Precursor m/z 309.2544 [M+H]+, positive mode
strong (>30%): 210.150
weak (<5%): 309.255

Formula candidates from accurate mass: C11H32N8S (+0.2 ppm), C15H33FN2O3 (-1.3 ppm), C18H32N2O2 (+2.4 ppm), C13H30F2N6 (-9.3 ppm); 6 CHNOPSFCl formulas within 10 ppm. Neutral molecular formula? C18H32N2O2. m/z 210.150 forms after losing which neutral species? C6H13N. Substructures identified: amide; pyrrolidine. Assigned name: 1,4-bis(3,3-dimethylpyrrolidin-1-yl)-2,3-dimethylbutane-1,4-dione. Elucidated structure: N1(C(=O)C(C)C(C)C(=O)N2CCC(C)(C)C2)CCC(C)(C)C1. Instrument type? Bruker timsTOF Pro 2. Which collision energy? 20 eV. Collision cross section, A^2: 179.1.
